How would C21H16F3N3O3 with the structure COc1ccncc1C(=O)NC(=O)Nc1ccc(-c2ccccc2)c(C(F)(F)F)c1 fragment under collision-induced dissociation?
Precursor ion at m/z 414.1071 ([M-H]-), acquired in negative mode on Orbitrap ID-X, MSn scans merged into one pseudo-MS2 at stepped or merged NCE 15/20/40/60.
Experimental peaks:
mass/charge:
41.9983; 78.0348; 151.0513; 236.0687; 311.0788; 362.0736; 371.1000; 382.0795; 414.1059
Abund:
100; 10; 82; 61; 3; 3; 6; 8; 18
ion:
CNO-; C5H4N-; C7H7N2O2-; C13H9F3N-; -; C20H10F2N3O2-; -; C20H11F3N3O2-; C21H15F3N3O3-
